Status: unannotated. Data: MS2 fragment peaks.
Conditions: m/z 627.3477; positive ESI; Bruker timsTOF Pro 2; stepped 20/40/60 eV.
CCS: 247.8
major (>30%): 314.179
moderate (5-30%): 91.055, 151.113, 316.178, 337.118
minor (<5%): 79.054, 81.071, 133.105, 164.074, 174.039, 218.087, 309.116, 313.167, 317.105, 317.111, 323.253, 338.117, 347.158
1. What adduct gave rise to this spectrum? [2M+H]+
2. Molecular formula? C16H27NO3S
3. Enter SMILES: O=C(NCC1CCCCS1(=O)=O)C1CC1C1CCCCC1
